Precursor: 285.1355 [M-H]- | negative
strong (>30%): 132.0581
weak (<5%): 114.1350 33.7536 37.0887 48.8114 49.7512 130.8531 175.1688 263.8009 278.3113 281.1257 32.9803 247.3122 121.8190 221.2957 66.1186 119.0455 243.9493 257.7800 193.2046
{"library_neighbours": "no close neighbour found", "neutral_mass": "286.1430", "candidate_formulas": "C15H18N4O2 (-0.7 ppm), C7H20ClFN8O (-1.7 ppm), C10H19ClN8 (+2.3 ppm), C13H17F3N4 (+7.8 ppm); 24 CHNOPSFCl formulas within 10 ppm", "formula": "C15H18N4O2", "rdbe": "9", "smiles": "Cc1n[nH]c(C)c1C=Cc1ncc(C(=O)O)c(C(C)C)n1", "instrument": "Bruker timsTOF Pro 2", "collision_energy": "60 eV", "ccs": "273.6"}
